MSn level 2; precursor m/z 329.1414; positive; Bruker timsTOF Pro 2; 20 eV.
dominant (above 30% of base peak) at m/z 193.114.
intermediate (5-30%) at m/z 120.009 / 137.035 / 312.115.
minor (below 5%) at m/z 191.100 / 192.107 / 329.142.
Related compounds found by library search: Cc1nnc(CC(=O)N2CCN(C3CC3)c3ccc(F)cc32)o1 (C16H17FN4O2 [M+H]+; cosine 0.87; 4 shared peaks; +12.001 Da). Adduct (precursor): [M+H]+. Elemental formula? C17H17FN4O2. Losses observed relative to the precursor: H3N (ammonia) to 312.115. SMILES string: NC(=O)c1ccc(C(=O)N2CCN(C3CC3)c3ccc(F)cc32)[nH]1.
